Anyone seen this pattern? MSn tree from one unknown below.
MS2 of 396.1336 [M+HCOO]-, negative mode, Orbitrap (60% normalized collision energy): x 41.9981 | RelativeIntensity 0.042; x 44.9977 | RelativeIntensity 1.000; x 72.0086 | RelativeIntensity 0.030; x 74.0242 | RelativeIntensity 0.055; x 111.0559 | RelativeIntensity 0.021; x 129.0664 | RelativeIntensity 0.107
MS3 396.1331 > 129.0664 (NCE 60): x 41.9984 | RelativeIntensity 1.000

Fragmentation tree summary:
C18H23ClN3O5- -(C13H14ClNO3)-> C5H9N2O2-
Question: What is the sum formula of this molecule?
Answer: C17H22ClN3O3
Question: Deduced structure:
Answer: NC(=O)C1CN(C(=O)NCC2(c3ccc(Cl)cc3)CCC2)CCO1
